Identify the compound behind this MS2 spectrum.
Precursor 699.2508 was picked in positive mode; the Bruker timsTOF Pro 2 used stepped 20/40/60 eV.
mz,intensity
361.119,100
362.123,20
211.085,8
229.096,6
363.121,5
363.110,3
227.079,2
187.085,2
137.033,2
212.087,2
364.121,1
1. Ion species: [2M+Na]+
2. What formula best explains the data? C16H22N2O4S
3. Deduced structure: NC(=O)CCN(C(=O)CS(=O)(=O)C1CCCC1)c1ccccc1
